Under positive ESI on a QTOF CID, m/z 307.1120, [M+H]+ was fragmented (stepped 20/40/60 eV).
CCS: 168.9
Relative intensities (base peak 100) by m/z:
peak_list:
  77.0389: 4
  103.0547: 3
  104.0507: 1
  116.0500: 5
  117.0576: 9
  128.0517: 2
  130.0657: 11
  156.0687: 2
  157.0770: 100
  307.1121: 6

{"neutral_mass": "306.1038", "diagnostic_ions": "77.0389 = phenyl", "formula": "C15H18N2O3S", "smiles": "O=S(=O)(Cc1ccn(-c2ccccc2)n1)CC1CCCO1"}
